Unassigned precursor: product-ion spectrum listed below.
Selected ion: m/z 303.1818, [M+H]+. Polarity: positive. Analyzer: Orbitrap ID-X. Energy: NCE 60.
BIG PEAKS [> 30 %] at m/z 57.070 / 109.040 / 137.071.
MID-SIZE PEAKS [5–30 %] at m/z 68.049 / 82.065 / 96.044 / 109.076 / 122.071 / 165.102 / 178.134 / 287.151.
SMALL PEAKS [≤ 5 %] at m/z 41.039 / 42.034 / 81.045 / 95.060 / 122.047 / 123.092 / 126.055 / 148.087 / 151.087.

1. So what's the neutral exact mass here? 302.1743
2. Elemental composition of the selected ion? C16H23N4O2+
3. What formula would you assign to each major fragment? 137.071 C7H9N2O+, 109.040 C5H5N2O+, 57.070 C4H9+
4. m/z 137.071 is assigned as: C7H9N2O+
5. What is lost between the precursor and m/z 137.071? C9H14N2O
6. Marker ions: 57.070 = butyl cation
7. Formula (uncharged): C16H22N4O2
8. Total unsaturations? 8
9. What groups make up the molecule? amide; methoxy; pyridine; pyrazole
10. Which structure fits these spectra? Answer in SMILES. COc1ccc(N(C)C(=O)c2cc(C(C)(C)C)nn2C)cn1
